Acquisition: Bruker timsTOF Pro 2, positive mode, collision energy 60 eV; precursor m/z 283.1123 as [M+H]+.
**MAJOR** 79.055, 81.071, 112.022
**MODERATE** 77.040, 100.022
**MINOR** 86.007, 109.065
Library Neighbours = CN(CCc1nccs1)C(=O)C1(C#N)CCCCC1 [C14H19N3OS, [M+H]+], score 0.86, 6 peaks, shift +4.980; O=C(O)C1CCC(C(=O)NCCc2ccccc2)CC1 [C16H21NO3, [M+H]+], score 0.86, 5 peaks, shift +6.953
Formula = C13H18N2O3S
Fragments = 112.022 C5H6NS+; 100.022 C4H6NS+; 81.071 C6H9+; 79.055 C6H7+; 77.040 C6H5+
Groups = carboxylic acid; amide; thiazole
Smiles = O=C(O)C1CCC(C(=O)NCCc2nccs2)CC1
Name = (1r,4r)-4-{[2-(1,3-thiazol-2-yl)ethyl]carbamoyl}cyclohexane-1-carboxylic acid
